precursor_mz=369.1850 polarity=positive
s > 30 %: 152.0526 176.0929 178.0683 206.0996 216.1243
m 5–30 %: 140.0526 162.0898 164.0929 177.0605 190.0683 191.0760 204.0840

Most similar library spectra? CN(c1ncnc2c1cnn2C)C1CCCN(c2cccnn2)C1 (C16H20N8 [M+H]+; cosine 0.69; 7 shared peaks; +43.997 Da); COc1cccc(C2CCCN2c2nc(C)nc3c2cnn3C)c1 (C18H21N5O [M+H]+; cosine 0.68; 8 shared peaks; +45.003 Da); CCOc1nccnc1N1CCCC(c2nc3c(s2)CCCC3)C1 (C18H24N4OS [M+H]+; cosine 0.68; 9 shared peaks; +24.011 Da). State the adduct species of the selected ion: [M+H]+. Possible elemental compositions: C19H24N6S (-1.6 ppm), C19H21FN6O (+4.4 ppm), C14H28N2O9 (-4.8 ppm); 36 CHNOPSFCl formulas within 5 ppm. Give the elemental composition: C19H24N6S. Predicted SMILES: CCc1cc(N2CCCC(c3nc4c(s3)CCCC4)C2)n2ncnc2n1. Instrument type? Orbitrap ID-X. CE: NCE 60.
